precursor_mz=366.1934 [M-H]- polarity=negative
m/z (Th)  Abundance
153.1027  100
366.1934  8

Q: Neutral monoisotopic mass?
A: 367.2008
Q: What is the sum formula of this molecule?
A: C20H25N5O2
Q: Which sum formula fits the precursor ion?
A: C20H24N5O2-
Q: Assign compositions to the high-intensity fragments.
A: 153.1027 C8H13N2O-
Q: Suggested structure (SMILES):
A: O=C(NC1CC1)C1CCCN1C(=O)NCc1cnn(Cc2ccccc2)c1
Q: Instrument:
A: Orbitrap ID-X
Q: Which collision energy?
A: NCE 15%
